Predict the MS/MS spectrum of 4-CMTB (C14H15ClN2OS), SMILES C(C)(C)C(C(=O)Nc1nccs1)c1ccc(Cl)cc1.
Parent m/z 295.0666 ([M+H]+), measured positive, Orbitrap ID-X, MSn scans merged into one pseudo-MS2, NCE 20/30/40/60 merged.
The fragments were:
mz,intensity
57.9872,6
58.9950,45
59.9903,4
61.0106,3
63.0229,5
72.9839,3
74.0059,6
79.0212,3
89.0386,10
90.0464,4
98.9996,5
101.0168,100
125.0152,37
139.0309,2
156.9746,5
167.0625,12
174.9852,4
295.0673,3
